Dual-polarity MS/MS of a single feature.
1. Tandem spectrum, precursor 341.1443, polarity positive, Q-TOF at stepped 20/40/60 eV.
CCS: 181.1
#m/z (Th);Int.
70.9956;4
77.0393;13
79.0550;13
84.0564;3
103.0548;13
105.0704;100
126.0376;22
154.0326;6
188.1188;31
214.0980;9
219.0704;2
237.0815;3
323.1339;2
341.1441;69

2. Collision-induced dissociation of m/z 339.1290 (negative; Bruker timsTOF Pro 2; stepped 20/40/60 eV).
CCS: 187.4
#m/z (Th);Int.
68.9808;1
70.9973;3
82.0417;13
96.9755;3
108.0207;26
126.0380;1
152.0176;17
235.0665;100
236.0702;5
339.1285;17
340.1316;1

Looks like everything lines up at 340.1370 from 341.1443 as [M+H]+; 340.1363 from 339.1290 as [M-H]- neutral.
Write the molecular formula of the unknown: C18H20N4OS. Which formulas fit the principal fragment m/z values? from the [M+H]+ precursor, 188.1188 C11H14N3+; 126.0376 C6H8NS+; 105.0704 C8H9+; 79.0550 C6H7+; 77.0393 C6H5+. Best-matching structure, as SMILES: C(Cn1nccc1NC(=O)Cc1csc(CC)n1)c1ccccc1.
